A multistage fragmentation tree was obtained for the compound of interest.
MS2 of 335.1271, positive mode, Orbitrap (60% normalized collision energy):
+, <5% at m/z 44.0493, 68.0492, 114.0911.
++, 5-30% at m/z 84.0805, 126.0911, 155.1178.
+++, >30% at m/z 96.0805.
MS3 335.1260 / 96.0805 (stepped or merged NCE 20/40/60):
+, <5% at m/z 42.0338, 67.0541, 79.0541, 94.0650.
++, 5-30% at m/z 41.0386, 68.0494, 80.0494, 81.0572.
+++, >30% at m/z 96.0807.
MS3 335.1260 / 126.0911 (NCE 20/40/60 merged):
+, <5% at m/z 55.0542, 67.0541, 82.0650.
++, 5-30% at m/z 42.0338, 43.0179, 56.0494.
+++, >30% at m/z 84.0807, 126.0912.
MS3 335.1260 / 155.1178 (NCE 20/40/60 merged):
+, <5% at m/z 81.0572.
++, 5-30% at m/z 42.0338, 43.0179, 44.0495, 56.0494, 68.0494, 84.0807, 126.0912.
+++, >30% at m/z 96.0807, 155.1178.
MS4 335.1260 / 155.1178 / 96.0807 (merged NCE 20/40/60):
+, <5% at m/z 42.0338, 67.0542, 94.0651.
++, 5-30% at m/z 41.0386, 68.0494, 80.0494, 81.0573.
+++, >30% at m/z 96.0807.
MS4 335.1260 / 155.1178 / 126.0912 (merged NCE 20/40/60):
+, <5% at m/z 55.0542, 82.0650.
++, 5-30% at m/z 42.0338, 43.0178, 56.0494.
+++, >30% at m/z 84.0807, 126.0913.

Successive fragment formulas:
C16H20ClN4O2+, minus C10H10ClN3O2 gives C6H10N+
C16H20ClN4O2+, minus C9H8ClN3O gives C7H12NO+
C16H20ClN4O2+, minus C8H5ClN2O gives C8H15N2O+, minus C2H5NO gives C6H10N+
C16H20ClN4O2+, minus C8H5ClN2O gives C8H15N2O+, minus CH3N gives C7H12NO+
Which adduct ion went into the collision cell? [M+H]+
Formula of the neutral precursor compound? C16H19ClN4O2
Structure, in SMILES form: CC(=O)NC1CCCN(Cc2nc(-c3ccc(Cl)cc3)no2)C1
